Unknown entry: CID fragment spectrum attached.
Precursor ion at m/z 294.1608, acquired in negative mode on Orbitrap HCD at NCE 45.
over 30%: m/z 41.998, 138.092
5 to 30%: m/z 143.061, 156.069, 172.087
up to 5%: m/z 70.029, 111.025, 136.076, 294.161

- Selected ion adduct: [M-H]-
- Anyone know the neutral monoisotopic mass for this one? 295.1685
- Deduce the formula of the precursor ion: C18H20N3O-
- Write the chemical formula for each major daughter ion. 172.087 C10H10N3-; 156.069 C10H8N2-; 143.061 C9H7N2-; 138.092 C8H12NO-; 136.076 C8H10NO-; 70.029 C3H4NO-; 41.998 CNO-
- Any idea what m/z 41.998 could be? CNO-
- Assign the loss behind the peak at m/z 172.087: C8H10O
- Identify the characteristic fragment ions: 41.998 = cyanate
- Based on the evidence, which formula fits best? C18H21N3O
- Calculate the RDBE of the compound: 10
- Detected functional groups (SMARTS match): amide, benzene ring, imidazole
- Please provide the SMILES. O=C(NCc1ccc(-c2cnc[nH]2)cc1)C1CC12CCCC2
